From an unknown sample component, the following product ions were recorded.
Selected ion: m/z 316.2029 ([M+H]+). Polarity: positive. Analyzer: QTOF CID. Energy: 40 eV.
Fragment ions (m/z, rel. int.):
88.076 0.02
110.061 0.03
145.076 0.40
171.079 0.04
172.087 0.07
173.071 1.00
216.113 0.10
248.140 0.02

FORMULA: C18H25N3O2
SMILES: n12cc(C)ccc1nc(CN(CCOC)C1CCCC1)cc2=O
